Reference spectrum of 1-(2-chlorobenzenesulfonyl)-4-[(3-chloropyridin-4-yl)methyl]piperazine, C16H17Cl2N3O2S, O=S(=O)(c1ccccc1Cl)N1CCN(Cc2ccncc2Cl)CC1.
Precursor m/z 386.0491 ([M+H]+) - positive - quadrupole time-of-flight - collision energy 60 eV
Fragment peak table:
m/z 90.034: 73, m/z 119.061: 51, m/z 126.011: 1000, m/z 133.076: 73, m/z 169.053: 814, m/z 176.119: 73
CCS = 184.1
